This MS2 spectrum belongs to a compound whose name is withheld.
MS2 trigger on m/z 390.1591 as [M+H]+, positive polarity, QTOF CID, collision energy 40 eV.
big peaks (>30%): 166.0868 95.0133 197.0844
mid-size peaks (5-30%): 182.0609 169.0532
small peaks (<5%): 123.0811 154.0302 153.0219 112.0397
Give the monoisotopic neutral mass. 389.1506
Parent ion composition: C20H25ClN3O3+
What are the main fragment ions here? 197.0844 C10H14ClN2+; 166.0868 C9H12NO2+; 95.0133 C5H3O2+
What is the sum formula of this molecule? C20H24ClN3O3
Can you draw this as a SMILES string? CC(C)C(NC(=O)c1ccco1)C(=O)N1CCCN(C)c2ccc(Cl)cc21
